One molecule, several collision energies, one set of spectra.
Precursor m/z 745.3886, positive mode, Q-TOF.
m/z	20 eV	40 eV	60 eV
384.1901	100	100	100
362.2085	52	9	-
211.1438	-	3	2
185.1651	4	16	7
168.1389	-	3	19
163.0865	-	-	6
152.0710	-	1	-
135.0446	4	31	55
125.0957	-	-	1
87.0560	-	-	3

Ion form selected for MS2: [2M+Na]+. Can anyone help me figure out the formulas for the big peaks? 384.1901 C19H27N3NaO4+, 185.1651 C10H21N2O+, 168.1389 C10H18NO+, 135.0446 C8H7O2+. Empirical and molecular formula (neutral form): C19H27N3O4. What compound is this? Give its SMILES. C1CCCCC1CC(=O)NCCNC(=O)NCc1ccc2c(c1)OCO2. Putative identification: N-[2-({[(1,3-dioxaindan-5-yl)methyl]carbamoyl}amino)ethyl]-2-cyclohexylacetamide.
